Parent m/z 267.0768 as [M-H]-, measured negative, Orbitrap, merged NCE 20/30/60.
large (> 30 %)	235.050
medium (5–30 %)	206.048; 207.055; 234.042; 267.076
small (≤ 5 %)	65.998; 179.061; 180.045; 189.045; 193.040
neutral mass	268.0848
formula	C15H12N2O3
class	Organoheterocyclic compounds > Isoquinolines and derivatives > Isoquinolones and derivatives
smiles	COC(=O)c1[nH]c(=O)c2ccccc2c1-c1ccc[nH]1
